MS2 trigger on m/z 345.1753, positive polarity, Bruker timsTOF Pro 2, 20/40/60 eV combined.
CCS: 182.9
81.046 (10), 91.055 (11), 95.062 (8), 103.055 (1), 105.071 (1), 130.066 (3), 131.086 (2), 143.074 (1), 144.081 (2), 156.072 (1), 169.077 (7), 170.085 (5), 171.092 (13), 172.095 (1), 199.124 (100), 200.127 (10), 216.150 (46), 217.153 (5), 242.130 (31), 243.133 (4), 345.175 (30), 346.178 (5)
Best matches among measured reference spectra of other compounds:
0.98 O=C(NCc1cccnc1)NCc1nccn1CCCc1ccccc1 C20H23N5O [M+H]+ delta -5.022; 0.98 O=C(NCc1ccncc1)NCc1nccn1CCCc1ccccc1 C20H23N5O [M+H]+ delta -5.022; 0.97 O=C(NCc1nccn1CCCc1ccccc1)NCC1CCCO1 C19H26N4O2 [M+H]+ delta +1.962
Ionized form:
[M+H]+
Formula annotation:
C18H24N4OS
Interpreted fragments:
242.130 C14H16N3O+, 216.150 C13H18N3+, 199.124 C13H15N2+, 91.055 C7H7+, 81.046 C4H5N2+
Elucidated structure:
C(NC(=O)NCC1CSC1)c1nccn1CCCc1ccccc1
